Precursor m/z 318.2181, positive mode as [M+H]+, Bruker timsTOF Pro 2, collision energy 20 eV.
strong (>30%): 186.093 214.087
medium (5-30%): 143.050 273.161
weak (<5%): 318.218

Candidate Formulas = C18H27N3O2 (+1.6 ppm), C8H25F2N9O2 (+2.8 ppm), C17H32ClNO2 (-4.2 ppm), C13H27F4N3O (+5.7 ppm), C15H31N3O2S (-9.1 ppm); 12 CHNOPSFCl formulas within 10 ppm
Formula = C18H27N3O2
Fragments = 214.087 C13H12NO2+; 186.093 C12H12NO+; 143.050 C10H7O+
Smiles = CCCNC(=O)C(C)NC(=O)C1(N(C)C)CCc2ccccc21
